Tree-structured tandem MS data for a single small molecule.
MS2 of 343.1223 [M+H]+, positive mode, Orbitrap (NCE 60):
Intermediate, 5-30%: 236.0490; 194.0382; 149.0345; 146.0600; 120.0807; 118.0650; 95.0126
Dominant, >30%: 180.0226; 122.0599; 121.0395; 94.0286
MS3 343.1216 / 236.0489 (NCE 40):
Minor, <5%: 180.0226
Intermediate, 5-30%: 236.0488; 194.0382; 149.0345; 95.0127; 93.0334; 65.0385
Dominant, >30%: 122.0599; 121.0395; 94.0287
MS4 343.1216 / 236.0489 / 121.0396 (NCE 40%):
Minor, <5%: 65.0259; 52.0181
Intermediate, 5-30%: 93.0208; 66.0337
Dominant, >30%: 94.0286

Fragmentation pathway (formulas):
C17H19N4O2S+, minus C7H9N gives C10H10N3O2S+
{"formula": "C17H18N4O2S", "smiles": "CCn1c(SCC(=O)Nc2ccccc2C)nnc1-c1ccco1"}
